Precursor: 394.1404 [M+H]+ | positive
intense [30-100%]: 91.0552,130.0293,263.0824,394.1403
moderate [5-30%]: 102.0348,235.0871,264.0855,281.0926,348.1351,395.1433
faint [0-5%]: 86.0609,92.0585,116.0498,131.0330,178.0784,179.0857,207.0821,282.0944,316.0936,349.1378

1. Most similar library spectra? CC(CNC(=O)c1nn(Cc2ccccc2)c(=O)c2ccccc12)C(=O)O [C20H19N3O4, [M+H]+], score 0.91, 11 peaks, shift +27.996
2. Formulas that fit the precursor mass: C21H19N3O5 (+1.7 ppm), C12H25ClFN3O8 (+4.3 ppm), C12H21F5N5O2P (-5.5 ppm); 141 CHNOPSFCl formulas within 10 ppm
3. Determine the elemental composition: C21H19N3O5
4. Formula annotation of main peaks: 263.0824 C16H11N2O2+; 130.0293 C8H4NO+; 91.0552 C7H7+
5. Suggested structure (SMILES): C1COC(C(=O)O)CN1C(=O)c1nn(Cc2ccccc2)c(=O)c2ccccc12
6. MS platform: Bruker timsTOF Pro 2
7. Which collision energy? 20/40/60 eV combined
8. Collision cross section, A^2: 185.9
